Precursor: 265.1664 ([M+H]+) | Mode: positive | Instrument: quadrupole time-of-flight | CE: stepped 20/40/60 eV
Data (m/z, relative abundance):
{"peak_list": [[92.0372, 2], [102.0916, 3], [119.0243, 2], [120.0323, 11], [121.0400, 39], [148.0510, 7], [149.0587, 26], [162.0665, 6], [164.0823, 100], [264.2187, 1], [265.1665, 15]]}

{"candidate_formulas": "C13H20N4O2 (+1.9 ppm), C11H25N2O3P (-4.4 ppm), C12H24O6 (+6.9 ppm); 7 CHNOPSFCl formulas within 10 ppm", "formula": "C13H20N4O2", "fragments": "164.0823 C8H10N3O+; 162.0665 C8H8N3O+; 148.0510 C7H6N3O+; 121.0400 C6H5N2O+; 120.0323 C6H4N2O+", "smiles": "COC1(C)CN(C(=O)Nc2ccc(N(C)C)nc2)C1"}
